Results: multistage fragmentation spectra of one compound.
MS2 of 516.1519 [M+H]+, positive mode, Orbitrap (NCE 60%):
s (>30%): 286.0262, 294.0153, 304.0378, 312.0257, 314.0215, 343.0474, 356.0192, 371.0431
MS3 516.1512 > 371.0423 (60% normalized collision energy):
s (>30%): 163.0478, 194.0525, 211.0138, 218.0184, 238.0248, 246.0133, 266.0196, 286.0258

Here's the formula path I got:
C21H25F3N5O5S+ -(C7H15NO2)-> C14H10F3N4O3S+
Molecular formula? C21H24F3N5O5S
SMILES: Cc1[nH]nc(C(F)(F)F)c1Cc1sc2c(c1C(=O)N1CC(C)(O)CO1)c(=O)n(C)c(=O)n2C(C)C
